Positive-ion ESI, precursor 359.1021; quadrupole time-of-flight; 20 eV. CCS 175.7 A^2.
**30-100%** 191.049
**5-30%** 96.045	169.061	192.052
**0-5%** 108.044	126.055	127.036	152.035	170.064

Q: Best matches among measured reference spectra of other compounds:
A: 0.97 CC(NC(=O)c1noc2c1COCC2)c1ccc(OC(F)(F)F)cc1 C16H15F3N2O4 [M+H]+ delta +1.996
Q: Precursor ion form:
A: [M+H]+
Q: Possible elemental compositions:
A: C15H15N6O3P (+1.4 ppm), C16H14F4N2O3 (+2.1 ppm), C15H19ClF4O3 (-3.0 ppm), C15H19ClN2O6 (+4.6 ppm), C18H24Cl2OS (+6.5 ppm); 121 CHNOPSFCl formulas within 10 ppm
Q: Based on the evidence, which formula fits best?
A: C16H14F4N2O3
Q: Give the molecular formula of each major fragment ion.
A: 169.061 C7H9N2O3+
Q: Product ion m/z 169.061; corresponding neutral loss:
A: C9H6F4
Q: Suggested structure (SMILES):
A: C(CC(F)(F)F)(NC(=O)c1noc2c1COCC2)c1ccc(F)cc1
